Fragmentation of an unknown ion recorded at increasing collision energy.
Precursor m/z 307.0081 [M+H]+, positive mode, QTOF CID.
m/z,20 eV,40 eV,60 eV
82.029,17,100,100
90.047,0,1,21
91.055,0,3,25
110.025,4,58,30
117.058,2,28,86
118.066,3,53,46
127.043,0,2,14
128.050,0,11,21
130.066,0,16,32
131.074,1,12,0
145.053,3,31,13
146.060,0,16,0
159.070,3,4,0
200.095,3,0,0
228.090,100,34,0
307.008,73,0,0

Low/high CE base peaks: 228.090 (C13H12N2O2+) / 82.029 (C4H4NO+).
fragments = 228.090 C13H12N2O2+, 146.060 C9H8NO+, 145.053 C9H7NO+, 130.066 C9H8N+, 128.050 C9H6N+, 127.043 C9H5N+, 118.066 C8H8N+, 117.058 C8H7N+
formula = C13H11BrN2O2
smiles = c1c(Br)ccc2c1N(C(=O)c1cc(C)no1)CC2
name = 6-bromo-1-(3-methyl-1,2-oxazole-5-carbonyl)-2,3-dihydro-1H-indole
